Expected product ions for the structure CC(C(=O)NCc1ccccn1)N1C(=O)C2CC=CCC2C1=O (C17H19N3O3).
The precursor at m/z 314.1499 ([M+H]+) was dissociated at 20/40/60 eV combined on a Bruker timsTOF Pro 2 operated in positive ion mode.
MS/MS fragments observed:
<Mz>314.1506 178.0871 79.0543 81.0700 70.0288 92.0498 145.0766 109.0764 77.0387 107.0495 296.1393 107.0859 206.0821 150.0917</Mz>
<i>100 92 24 16 12 12 12 11 9 8 7 6 5 2</i>
<label>"C17H20N3O3+" "C10H12NO2+" "C6H7+" "C6H9+" "C3H4NO+" "C6H6N+" "C9H9N2+" "C6H9N2+" "C6H5+" "C7H7O+" "C17H18N3O2+" "" "C11H12NO3+" "C9H12NO+"</label>
CCS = 169.3
